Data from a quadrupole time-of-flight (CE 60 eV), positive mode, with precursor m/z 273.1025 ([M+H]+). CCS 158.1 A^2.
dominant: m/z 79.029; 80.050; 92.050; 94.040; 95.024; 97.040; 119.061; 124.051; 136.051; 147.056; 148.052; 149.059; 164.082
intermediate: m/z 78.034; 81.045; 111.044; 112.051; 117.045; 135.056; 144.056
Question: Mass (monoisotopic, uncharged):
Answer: 272.0943
Question: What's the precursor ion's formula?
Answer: C10H17N4O3S+
Question: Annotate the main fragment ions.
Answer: 124.051 C5H6N3O+; 97.040 C4H5N2O+; 95.024 C4H3N2O+
Question: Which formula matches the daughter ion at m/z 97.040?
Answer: C4H5N2O+
Question: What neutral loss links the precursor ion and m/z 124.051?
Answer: C5H11NO2S
Question: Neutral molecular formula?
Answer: C10H16N4O3S
Question: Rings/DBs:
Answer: 5
Question: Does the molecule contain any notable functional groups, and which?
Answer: aniline nitrogen; sulfonamide; pyrrolidine
Question: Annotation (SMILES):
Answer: CCOc1nccnc1N1CCC(S(N)(=O)=O)C1
